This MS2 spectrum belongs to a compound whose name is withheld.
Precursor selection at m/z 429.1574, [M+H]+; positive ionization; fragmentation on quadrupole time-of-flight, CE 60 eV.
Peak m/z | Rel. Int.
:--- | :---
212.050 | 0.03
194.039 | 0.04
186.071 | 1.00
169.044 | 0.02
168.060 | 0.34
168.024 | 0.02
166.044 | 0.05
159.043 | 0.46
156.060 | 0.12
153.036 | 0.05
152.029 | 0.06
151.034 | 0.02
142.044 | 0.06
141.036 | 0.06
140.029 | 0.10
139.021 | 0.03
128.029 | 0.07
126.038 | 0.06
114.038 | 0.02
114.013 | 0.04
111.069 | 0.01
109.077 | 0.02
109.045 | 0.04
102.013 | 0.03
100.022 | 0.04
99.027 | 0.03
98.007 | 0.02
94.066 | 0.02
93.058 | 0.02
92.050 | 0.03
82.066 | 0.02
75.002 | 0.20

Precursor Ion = C19H24F3N4O2S+
Fragments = 159.043 C8H6F3+
Formula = C19H23F3N4O2S
Rdbe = 9
Groups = urea; benzene ring; trifluoromethyl
Name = 3-[5-(oxan-4-yl)-1,3,4-thiadiazol-2-yl]-1-{1-[3-(trifluoromethyl)phenyl]butyl}urea
Smiles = CCCC(NC(=O)Nc1nnc(C2CCOCC2)s1)c1cccc(C(F)(F)F)c1
